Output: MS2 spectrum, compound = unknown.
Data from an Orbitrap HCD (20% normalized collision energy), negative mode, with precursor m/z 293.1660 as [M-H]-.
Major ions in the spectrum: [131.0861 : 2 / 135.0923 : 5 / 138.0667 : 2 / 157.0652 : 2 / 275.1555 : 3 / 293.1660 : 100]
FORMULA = C19H22N2O
SMILES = Cc1cc(C)c(NC(=O)C2CC2c2ccccc2C)c(C)n1
